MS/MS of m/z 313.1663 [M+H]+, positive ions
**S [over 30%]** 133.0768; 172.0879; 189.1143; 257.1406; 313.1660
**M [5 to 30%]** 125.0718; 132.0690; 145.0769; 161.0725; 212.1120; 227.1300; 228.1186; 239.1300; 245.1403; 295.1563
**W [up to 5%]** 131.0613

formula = C17H20N4O2
smiles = CC1CN(Cc2noc(C3CC3)n2)c2ccccc2N(C)C1=O
instrument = Bruker timsTOF Pro 2
collision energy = stepped 20/40/60 eV
ccs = 173.9
